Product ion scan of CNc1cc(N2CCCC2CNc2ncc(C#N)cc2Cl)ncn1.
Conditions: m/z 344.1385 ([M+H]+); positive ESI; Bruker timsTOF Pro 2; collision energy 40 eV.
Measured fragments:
220.064|6 191.130|100 166.017|7 163.098|29 150.090|7 149.084|5 137.082|52 81.045|7
CCS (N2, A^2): 183.4
